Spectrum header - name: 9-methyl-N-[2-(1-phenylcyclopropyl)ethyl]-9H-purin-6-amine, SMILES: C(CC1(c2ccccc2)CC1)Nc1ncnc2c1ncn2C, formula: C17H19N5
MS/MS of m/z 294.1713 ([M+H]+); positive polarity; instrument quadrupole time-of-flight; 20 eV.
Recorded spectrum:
high, 30-100%: 162.0781 [C7H8N5+]; 294.1720 [C17H20N5+]
mid, 5-30%: 150.0781 [C6H8N5+]; 145.1016 [C11H13+]
Collision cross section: 166.7
